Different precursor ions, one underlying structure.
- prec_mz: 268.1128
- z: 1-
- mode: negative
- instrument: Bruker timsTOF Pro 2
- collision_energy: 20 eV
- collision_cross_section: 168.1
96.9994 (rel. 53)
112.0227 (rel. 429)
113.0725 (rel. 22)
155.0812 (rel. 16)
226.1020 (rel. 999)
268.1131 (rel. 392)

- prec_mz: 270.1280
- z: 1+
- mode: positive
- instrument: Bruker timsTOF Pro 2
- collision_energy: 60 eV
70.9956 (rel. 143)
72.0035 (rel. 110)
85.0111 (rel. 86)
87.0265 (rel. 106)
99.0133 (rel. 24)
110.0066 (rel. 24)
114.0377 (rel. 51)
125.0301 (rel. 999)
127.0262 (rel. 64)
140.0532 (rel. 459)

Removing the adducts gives 269.1201 from 268.1128 as [M-H]-; 269.1207 from 270.1280 as [M+H]+.
{"formula": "C12H19N3O2S", "fragments": "from the [M+H]+ precursor, 140.0532 C7H10NS+, 125.0301 C6H7NS+, 114.0377 C5H8NS+", "smiles": "CCc1csc(C(C)NC(=O)C(C)NC(C)=O)n1"}
